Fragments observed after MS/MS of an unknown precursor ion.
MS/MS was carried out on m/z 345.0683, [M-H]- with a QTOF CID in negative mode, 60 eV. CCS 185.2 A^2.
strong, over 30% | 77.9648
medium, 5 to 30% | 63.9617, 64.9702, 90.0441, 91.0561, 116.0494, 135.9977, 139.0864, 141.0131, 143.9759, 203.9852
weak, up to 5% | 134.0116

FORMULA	C14H19ClN2O4S
NAME	2-[4-(2-chloro-6-methylbenzenesulfonamido)piperidin-1-yl]acetic acid
SMILES	C(=O)(O)CN1CCC(NS(=O)(=O)c2c(C)cccc2Cl)CC1
